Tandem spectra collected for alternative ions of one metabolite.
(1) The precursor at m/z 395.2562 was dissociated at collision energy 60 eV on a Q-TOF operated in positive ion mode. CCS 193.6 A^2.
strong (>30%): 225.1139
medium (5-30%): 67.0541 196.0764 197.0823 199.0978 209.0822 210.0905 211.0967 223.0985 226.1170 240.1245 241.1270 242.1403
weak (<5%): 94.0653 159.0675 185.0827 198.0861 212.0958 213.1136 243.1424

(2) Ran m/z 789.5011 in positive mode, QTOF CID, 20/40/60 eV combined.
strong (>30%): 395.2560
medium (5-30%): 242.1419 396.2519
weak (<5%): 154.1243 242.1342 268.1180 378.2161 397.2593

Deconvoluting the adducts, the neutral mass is 394.2489 from 395.2562 as [M+H]+, 394.2469 from 789.5011 as [2M+H]+.
Formula: C22H30N6O
Fragments: from the [2M+H]+ precursor, 395.2560 C22H31N6O+; 242.1419 C13H16N5+; 154.1243 C9H16NO+
Smiles: NC1CCCCCCC1C(=O)N1CCC(c2nccc(-c3cncnc3)n2)CC1
